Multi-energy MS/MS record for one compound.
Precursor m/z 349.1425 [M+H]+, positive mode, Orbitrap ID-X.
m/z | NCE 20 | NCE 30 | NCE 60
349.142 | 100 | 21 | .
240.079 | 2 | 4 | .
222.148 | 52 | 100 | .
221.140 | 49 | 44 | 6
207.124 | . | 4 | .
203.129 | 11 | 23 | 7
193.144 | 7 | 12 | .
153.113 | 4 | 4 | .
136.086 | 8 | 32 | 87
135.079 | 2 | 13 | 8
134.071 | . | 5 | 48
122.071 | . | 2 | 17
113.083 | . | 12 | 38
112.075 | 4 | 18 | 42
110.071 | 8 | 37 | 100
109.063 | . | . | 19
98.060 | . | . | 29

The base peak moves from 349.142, C17H22ClN4O2+, at the lowest energy to 110.071, C5H8N3+, at the highest.
- Identify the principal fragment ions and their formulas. 221.140 C11H17N4O+; 203.129 C11H15N4+; 193.144 C10H17N4+; 136.086 C7H10N3+; 135.079 C7H9N3+; 134.071 C7H8N3+; 122.071 C6H8N3+; 112.075 C6H10NO+
- Based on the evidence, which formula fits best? C17H21ClN4O2
- SMILES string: Cc1ccc(NCCNC(=O)C(C)(C)Oc2ccc(Cl)cc2)nn1
